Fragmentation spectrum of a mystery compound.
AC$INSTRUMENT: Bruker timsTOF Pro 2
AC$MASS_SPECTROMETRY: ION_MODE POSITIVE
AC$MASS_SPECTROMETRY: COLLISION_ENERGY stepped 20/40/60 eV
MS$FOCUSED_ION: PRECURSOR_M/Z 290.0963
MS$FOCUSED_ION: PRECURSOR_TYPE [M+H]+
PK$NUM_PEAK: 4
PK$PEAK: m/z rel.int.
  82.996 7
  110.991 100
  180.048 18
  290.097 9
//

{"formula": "C14H15N3O2S", "smiles": "O=C(c1ccsc1)N1CCCC1c1noc(C2CC2)n1", "name": "5-cyclopropyl-3-[1-(thiophene-3-carbonyl)pyrrolidin-2-yl]-1,2,4-oxadiazole"}
